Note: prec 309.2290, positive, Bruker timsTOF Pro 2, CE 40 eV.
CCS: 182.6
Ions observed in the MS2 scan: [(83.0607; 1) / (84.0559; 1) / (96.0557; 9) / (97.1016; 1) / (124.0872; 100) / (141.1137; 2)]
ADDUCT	[M+H]+
FORMULA	C16H28N4O2
SMILES	CCC(NC(=O)C(C)OC1CCCCCC1)c1nc(C)n[nH]1
NAME	2-(cycloheptyloxy)-N-[1-(3-methyl-1H-1,2,4-triazol-5-yl)propyl]propanamide
